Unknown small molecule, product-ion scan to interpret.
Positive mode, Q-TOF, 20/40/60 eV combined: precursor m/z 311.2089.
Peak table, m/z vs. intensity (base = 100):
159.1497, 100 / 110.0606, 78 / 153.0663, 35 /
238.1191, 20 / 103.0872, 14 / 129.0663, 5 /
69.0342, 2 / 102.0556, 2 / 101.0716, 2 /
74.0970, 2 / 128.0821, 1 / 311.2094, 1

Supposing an [M+H]+ ion, M works out to 311.2089 - 1.0073 = 310.2016 Da.
The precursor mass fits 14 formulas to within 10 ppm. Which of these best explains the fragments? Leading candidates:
C15H26N4O3 +3.7 ppm, 99%
C10H27ClN8O +6.4 ppm, 53%
C9H27N8O2P +7.0 ppm, 48%
C20H26N2O -9.3 ppm, 75%
The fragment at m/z 153.0663 argues against C20H26N2O, since only C15H26N4O3 gives a fit, namely C7H9N2O2+.
C15H26N4O3 explains the most fragment signal, so it is taken as the formula (+3.7 ppm, 5 rings plus double bonds).
Formulas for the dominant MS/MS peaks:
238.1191 C11H16N3O3+, loss of C4H11N
159.1497 C8H19N2O+, loss of C7H8N2O2
153.0663 C7H9N2O2+, loss of C8H18N2O
129.0663 C5H9N2O2+, loss of C10H18N2O
110.0606 C6H8NO+, loss of C9H19N3O2
103.0872 C4H11N2O+, loss of C11H16N2O2
Each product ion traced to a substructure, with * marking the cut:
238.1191 *C(=O)CN(CC)C(=O)NCc1nc(C)c(C)o1
159.1497 *N(CC)CC(=O)NC(C)(C)C
153.0663 *C(=O)NCc1nc(C)c(C)o1
110.0606 *Cc1nc(C)c(C)o1
The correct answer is N-tert-butyl-2-({[(4,5-dimethyl-1,3-oxazol-2-yl)methyl]carbamoyl}(ethyl)amino)acetamide, C15H26N4O3, SMILES CCN(CC(=O)NC(C)(C)C)C(=O)NCc1nc(C)c(C)o1.
